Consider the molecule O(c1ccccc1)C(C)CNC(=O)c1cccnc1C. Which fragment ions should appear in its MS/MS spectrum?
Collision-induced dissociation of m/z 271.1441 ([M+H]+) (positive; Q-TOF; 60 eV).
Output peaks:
intense (>30%):
92.0500 [C6H6N+], 93.0576 [C6H7N+], 120.0812 [C8H10N+]
moderate (5-30%):
79.0422 [C5H5N+], 80.0500 [C5H6N+], 106.0657 [C7H8N+], 107.0610 [C6H7N2+], 107.0731 [C7H9N+], 117.0577 [C8H7N+], 118.0654 [C8H8N+], 119.0607 [C7H7N2+], 120.0446 [C7H6NO+], 134.0968 [C9H12N+], 135.0926 [C8H11N2+], 145.0762 [C9H9N2+], 147.0557 [C8H7N2O+], 163.0874 [C9H11N2O+]
faint (<5%):
91.0547 [C7H7+], 133.0769 [C8H9N2+], 149.1079 [C9H13N2+]
Collision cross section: 165.0
